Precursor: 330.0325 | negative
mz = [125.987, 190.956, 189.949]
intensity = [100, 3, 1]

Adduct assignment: [M-H]-. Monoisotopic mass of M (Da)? 331.0394. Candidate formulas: C12H14ClN3O4S (+1.3 ppm), C9H15ClFN3O5S (-2.2 ppm), C10H16ClFNO6P (+3.0 ppm), C15H10ClF4NO (+3.2 ppm), C10H10F5N3O2S (-4.9 ppm); 89 CHNOPSFCl formulas within 10 ppm. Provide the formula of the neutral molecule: C12H14ClN3O4S. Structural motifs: phenol, methoxy, sulfonamide, benzene ring, pyrazole, aryl chloride. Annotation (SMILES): COCCn1ccc(NS(=O)(=O)c2ccc(Cl)c(O)c2)n1. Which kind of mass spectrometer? Bruker timsTOF Pro 2. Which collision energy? 40 eV. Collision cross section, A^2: 163.5.
